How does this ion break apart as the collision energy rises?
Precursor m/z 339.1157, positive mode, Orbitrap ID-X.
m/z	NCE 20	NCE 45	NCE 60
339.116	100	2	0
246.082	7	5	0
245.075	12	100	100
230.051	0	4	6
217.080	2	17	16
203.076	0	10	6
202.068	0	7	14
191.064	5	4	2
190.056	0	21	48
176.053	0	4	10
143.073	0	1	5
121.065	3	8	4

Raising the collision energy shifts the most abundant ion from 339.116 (C19H19N2O2S+) to 245.075 (C13H13N2OS+).
Question: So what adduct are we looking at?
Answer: [M+H]+
Question: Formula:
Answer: C19H18N2O2S
Question: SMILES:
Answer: Cc1nc(-c2ccc(NC(=O)C(C)Oc3ccccc3)cc2)cs1
